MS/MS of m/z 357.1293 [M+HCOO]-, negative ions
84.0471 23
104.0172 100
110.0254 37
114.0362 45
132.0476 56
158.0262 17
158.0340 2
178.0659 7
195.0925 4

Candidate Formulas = C15H21FN2O2S (+1.0 ppm), C15H24N2OS2 (-6.1 ppm), C17H19F3O2 (-8.4 ppm); 40 CHNOPSFCl formulas within 10 ppm
Formula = C15H21FN2O2S
Fragments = 104.0172 C3H6NOS-; 84.0471 C4H6NO-
Smiles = O=C(NCCCc1cccc(F)c1)NCC1(O)CCSC1
Instrument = Bruker timsTOF Pro 2
Collision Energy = 40 eV
Ccs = 186.0
